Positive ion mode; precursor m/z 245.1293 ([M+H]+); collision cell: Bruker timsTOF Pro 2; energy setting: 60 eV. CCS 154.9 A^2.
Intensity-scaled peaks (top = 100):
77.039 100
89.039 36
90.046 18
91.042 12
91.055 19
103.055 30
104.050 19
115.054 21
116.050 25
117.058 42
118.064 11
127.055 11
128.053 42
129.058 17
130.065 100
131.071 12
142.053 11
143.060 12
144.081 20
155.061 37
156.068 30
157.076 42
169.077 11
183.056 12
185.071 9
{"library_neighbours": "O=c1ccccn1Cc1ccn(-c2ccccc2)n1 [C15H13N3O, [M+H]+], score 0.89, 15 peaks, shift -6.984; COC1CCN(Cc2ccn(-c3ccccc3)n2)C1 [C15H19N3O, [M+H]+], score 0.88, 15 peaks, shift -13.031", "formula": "C14H16N2O2", "diagnostic_ions": "77.039 = phenyl", "smiles": "C(=O)(OC)c1cnn(-c2ccccc2)c1CCC"}
